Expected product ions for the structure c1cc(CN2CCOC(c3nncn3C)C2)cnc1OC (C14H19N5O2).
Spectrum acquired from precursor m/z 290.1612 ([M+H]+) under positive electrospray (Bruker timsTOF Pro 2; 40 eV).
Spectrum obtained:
strong [> 30 %]: 122.0607
medium [5–30 %]: 94.0655 106.0653 135.0922
weak [≤ 5 %]: 78.0344 92.0493
CCS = 166.8
